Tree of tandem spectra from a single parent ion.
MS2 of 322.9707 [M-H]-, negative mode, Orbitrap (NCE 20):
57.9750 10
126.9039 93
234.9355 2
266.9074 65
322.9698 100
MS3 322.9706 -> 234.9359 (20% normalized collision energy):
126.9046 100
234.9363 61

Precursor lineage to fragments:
C9H12IN2OS- -(C4H8S)-> C5H4IN2O-
Which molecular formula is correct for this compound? C9H13IN2OS. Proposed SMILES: O=c1nc(SCCCC)[nH]c(C)c1I.
